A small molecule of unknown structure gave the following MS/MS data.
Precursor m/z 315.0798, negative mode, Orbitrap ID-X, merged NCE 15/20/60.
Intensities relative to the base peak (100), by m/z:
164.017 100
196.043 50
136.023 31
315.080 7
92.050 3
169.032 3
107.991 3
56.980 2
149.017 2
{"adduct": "[M-H]-", "precursor_ion": "C16H15N2O3S-", "formula": "C16H16N2O3S", "groups": "ester; methoxy; urea; benzene ring; thiophene", "smiles": "O(C)C(=O)c1c(NC(=O)Nc2ccccc2)sc2c1CCC2"}
